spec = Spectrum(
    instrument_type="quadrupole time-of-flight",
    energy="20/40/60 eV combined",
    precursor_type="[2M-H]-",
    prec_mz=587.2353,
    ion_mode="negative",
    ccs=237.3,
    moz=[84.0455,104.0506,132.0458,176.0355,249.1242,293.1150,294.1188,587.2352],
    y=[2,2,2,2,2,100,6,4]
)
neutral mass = 294.1216
formula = C14H18N2O5
precursor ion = C28H35N4O10-
groups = carboxylic acid; methoxy; urea; benzene ring
smiles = COC1COCC1NC(=O)NCc1cccc(C(=O)O)c1
